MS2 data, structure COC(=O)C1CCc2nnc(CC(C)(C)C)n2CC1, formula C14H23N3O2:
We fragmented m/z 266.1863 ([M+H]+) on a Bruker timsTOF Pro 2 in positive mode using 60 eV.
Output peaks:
m/z | I(rel) | Ion
----- | ----- | -----
81.045 | 95 | 
92.050 | 155 | 
96.056 | 223 | C4H6N3+
97.064 | 157 | C6H9O+
109.077 | 126 | 
110.072 | 171 | C5H8N3+
121.064 | 125 | 
122.072 | 999 | C6H8N3+
134.072 | 402 | C7H8N3+
148.087 | 243 | C8H10N3+
149.095 | 124 | 
150.104 | 536 | C8H12N3+
CCS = 163.4
